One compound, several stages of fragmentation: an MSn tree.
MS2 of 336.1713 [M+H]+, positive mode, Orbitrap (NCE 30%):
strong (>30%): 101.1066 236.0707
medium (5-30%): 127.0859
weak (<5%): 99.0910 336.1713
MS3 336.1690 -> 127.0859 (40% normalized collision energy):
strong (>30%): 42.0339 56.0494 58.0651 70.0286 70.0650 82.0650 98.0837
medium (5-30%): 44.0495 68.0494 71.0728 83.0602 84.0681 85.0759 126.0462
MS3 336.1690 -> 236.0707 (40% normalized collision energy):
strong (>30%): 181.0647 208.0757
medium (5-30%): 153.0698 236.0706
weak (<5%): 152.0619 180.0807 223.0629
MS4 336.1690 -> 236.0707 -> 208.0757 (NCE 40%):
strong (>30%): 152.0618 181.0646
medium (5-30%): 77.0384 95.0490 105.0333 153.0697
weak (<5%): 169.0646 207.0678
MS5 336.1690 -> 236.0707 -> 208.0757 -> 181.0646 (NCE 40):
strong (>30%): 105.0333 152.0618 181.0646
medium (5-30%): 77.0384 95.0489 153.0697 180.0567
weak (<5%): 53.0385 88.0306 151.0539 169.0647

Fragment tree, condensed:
C20H22N3O2+ -(C14H11NO)-> C6H11N2O+
C20H22N3O2+ -(C5H12N2)-> C15H10NO2+ -(CO)-> C14H10NO+ -(CHN)-> C13H9O+
Formula: C20H21N3O2
Tentative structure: CN1CCN(C(=O)c2cc3cc(Oc4ccccc4)ccc3[nH]2)CC1
Annotated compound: (4-methylpiperazin-1-yl)(5-phenoxy-1H-indol-2-yl)methanone
